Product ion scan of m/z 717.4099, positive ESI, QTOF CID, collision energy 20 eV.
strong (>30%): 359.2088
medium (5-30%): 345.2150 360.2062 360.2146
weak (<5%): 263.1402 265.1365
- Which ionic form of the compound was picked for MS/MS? [2M+H]+
- What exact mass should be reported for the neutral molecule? 358.2005
- What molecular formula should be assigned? C19H26N4O3
- functional_groups: amide; lactam; pyrazole
- Predicted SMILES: Cc1c(C2C(C(=O)NCC3=CCCOC3)CC(=O)N2C2CC2)cnn1C
